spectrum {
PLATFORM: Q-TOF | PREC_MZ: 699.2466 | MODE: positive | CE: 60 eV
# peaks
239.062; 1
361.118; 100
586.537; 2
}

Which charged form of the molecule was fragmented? [2M+Na]+
Based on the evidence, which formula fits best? C16H22N2O4S
Parent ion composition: C32H44N4NaO8S2+
What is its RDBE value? 7
Connectivity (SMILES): C1COC(C(=O)N2CCc3c(cccc3S(=O)(=O)NC)C2)C1C
Common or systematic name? N-methyl-2-[(2S,3R)-3-methyloxolane-2-carbonyl]-1,2,3,4-tetrahydroisoquinoline-5-sulfonamide
